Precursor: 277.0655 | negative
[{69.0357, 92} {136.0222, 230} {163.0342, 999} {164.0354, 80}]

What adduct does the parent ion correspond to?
[M-H]-
Which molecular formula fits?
C13H14N2O3S
Which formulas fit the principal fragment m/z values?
163.0342 C8H7N2S-, 136.0222 C7H6NS-, 69.0357 C4H5O-
SMILES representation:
Cc1ccc2nc(NC(=O)CCCC(=O)O)sc2c1
Instrument:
Bruker timsTOF Pro 2
CE:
40 eV
CCS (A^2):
164.9
